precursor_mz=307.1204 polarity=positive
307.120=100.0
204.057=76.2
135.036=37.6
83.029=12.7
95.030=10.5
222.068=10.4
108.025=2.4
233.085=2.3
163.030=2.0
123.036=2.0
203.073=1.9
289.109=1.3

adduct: [M+H]+
neutral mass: 306.1128
formula: C14H15FN4O3
precursor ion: C14H16FN4O3+
fragments: 204.057 C10H7FN3O+, 95.030 C6H4F+
rdbe: 9
name: 1-[1-(4-fluorophenyl)-5-methyl-1H-1,2,4-triazole-3-carbonyl]-3-(hydroxymethyl)azetidin-3-ol
smiles: Cc1nc(C(=O)N2CC(O)(CO)C2)nn1-c1ccc(F)cc1
instrument: Bruker timsTOF Pro 2
collision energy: stepped 20/40/60 eV
ccs: 171.9
